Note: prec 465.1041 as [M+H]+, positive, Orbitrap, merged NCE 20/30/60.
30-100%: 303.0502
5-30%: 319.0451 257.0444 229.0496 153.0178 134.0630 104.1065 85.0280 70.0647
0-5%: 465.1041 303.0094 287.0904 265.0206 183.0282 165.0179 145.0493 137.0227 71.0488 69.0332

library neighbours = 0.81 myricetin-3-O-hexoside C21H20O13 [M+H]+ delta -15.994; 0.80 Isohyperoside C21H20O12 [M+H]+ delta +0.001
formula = C21H20O12
neutral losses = C6H10O5 (an anhydrohexose) to 303.0502
diagnostic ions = 153.0178 = flavonoid A-ring RDA ion (1,3A+)
rdbe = 12
class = Flavonoid glycosides
groups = phenol, alcohol, glycoside, benzene ring
smiles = O=c1c(O)c(-c2ccc(OC3OC(CO)C(O)C(O)C3O)c(O)c2)oc2cc(O)cc(O)c12
name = Spiraeoside
reported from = Allium cepa, Filipendula ulmaria, Pseudognaphalium affine, Filipendula vulgaris and 3 more
